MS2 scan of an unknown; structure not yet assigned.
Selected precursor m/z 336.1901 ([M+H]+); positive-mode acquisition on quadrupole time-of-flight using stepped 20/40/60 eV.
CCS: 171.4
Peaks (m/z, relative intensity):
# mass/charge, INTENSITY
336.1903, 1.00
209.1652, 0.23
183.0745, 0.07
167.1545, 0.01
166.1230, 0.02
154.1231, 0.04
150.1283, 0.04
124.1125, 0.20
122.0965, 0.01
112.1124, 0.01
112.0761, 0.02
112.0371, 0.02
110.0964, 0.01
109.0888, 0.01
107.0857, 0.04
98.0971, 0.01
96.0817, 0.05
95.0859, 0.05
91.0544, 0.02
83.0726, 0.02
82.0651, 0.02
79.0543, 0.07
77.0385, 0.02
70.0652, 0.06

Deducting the [M+H]+ adduct from the precursor gives 336.1901 - 1.0073 = 335.1828 Da.
formula_candidates=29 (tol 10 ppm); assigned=C15H24F3N3O2; error=+2.3 ppm; rdbe=4
Annotated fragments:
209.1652 C12H21N2O+, loss of C3H4F3NO
183.0745 C6H10F3N2O+, loss of C9H15NO
154.1231 C9H16NO+, loss of C6H9F3N2O
124.1125 C8H14N+, loss of C7H11F3N2O2
107.0857 C8H11+, loss of C7H14F3N3O2
96.0817 C6H10N+, loss of C9H15F3N2O2
95.0859 C7H11+, loss of C8H14F3N3O2
79.0543 C6H7+, loss of C9H18F3N3O2
70.0652 C4H8N+, loss of C11H17F3N2O2; pyrrolinium (proline/pyrrolidine immonium)
Which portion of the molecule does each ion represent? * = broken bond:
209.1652 *C(C)N1CCCC1C1CCCN1C(C)=O
183.0745 *CN(*)C(C)C(=O)NCC(F)(F)F
154.1231 *CCC(*)C1CCCN1C(C)=O
96.0817 *C(C)N1CCCC1*
The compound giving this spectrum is 2-{1'-acetyl-[2,2'-bipyrrolidin]-1-yl}-N-(2,2,2-trifluoroethyl)propanamide, C15H24F3N3O2, SMILES CC(=O)N1CCCC1C1CCCN1C(C)C(=O)NCC(F)(F)F.
